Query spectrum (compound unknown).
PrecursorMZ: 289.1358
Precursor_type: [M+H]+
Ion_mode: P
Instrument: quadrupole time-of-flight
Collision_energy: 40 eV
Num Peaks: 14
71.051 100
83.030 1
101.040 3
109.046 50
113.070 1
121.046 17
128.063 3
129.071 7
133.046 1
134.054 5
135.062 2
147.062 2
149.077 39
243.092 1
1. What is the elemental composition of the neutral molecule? C16H17FN2O2
2. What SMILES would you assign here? Fc1cccc(C2(c3nc(C4CCCO4)no3)CCC2)c1
